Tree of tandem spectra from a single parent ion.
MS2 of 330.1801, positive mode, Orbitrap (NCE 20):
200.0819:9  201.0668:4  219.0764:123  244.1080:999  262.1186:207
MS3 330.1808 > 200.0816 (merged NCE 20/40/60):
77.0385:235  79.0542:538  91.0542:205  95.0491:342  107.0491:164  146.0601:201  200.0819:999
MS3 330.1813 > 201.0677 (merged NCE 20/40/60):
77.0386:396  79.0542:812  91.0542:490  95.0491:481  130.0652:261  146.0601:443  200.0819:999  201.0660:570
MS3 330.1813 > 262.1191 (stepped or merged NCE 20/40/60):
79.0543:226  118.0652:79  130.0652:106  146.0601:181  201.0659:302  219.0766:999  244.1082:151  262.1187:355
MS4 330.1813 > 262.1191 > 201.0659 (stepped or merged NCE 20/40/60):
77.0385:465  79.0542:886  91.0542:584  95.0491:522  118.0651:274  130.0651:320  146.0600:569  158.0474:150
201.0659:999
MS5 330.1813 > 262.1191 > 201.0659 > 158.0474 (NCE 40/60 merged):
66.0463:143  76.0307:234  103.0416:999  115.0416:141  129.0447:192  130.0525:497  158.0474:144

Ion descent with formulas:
C18H24N3O3+ -(C7H14O2)-> C11H10N3O+
C18H24N3O3+ -(C5H8)-> C13H16N3O3+ -(C2H7NO)-> C11H9N2O2+ -(C2H3O)-> C9H6N2O+
Adduct: [M+H]+
Formula: C18H23N3O3
Smiles: CCC1(C)COCCN1C(=O)c1cc(=O)n(-c2ccc(C)cc2)[nH]1
